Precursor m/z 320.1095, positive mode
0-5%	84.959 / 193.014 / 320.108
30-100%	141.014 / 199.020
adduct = [M+H]+
formula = C17H15F2NO3
smiles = c1cc(CC)ccc1NC(=O)COC(=O)c1c(F)cccc1F
instrument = Orbitrap ID-X
collision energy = merged NCE 15/20/60
